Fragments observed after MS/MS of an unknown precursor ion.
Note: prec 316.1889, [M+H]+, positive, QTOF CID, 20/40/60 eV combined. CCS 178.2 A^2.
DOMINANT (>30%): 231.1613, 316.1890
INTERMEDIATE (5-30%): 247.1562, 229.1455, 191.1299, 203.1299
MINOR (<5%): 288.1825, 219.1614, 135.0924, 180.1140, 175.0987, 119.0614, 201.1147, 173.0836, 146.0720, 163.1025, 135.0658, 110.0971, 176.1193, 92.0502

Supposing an [M+H]+ ion, M works out to 316.1889 - 1.0073 = 315.1816 Da.
Even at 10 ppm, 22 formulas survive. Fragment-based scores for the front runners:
C12H22FN7O2 -0.9 ppm, 91%
C15H21N7O +2.7 ppm, 99%
C19H25NO3 -5.8 ppm, 93%
C14H25N3O5 +7.0 ppm, 95%
C14H28F3NOS -8.7 ppm, 82%
In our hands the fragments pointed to C15H21N7O: +2.7 ppm, RDBE 9.
How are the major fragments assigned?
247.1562 C13H19N4O+, loss of C2H3N3
231.1613 C13H19N4+, loss of C2H3N3O
229.1455 C13H17N4+, loss of C2H5N3O
219.1614 C12H19N4+, loss of C3H3N3O
203.1299 C11H15N4+, loss of C4H7N3O
201.1147 C11H13N4+, loss of C4H9N3O
191.1299 C10H15N4+, loss of C5H7N3O
175.0987 C9H11N4+, loss of C6H11N3O
119.0614 C7H7N2+, loss of C8H15N5O
The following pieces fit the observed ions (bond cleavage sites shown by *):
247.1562 *C1CN(c2cc(N3CCCCC3)ncn2)CC1O
231.1613 *C1CN(c2cc(N3CCCCC3)ncn2)CC1*
229.1455 *C1CN(c2cc(N3CCCCC3)ncn2)CC1*
203.1299 *CN(C*)c1cc(N2CCCCC2)ncn1
We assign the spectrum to rac-(3R,4R)-1-[6-(piperidin-1-yl)pyrimidin-4-yl]-4-(1H-1,2,3-triazol-1-yl)pyrrolidin-3-ol, formula C15H21N7O, SMILES OC1CN(c2cc(N3CCCCC3)ncn2)CC1n1ccnn1.
